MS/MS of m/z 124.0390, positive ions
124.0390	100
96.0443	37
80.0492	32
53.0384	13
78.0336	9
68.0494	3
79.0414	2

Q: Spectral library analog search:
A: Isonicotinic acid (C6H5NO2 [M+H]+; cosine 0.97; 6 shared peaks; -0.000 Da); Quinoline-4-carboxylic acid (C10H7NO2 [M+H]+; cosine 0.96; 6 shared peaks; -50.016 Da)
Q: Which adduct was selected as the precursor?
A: [M+H]+
Q: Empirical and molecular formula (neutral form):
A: C6H5NO2
Q: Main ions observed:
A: 96.0443 C5H6NO+, 80.0492 C5H6N+, 78.0336 C5H4N+
Q: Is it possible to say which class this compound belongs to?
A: Pyridines and derivatives / Pyridinecarboxylic acids and derivatives
Q: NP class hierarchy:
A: Alkaloids > Nicotinic acid alkaloids > Pyridine alkaloids
Q: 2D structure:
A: O=C(O)c1cccnc1
Q: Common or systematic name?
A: nicotinic acid
Q: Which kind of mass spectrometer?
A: Orbitrap ID-X, MSn scans merged into one pseudo-MS2
Q: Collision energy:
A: NCE 20/40/45/60 merged
